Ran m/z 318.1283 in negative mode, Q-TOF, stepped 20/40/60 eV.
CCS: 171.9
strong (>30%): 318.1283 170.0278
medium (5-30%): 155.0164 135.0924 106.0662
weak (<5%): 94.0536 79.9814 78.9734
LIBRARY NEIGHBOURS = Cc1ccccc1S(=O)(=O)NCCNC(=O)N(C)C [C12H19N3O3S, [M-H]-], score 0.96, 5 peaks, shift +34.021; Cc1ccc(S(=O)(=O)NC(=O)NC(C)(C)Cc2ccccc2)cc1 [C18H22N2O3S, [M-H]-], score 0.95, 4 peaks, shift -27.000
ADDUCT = [M-H]-
FORMULA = C16H21N3O2S
FRAGMENTS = 170.0278 C7H8NO2S-; 155.0164 C7H7O2S-; 135.0924 C8H11N2-; 106.0662 C7H8N-; 79.9814 H2NO2S-
RDBE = 8
SMILES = Cc1ccc(S(=O)(=O)N2CCCCC2c2cc(C)n[nH]2)cc1
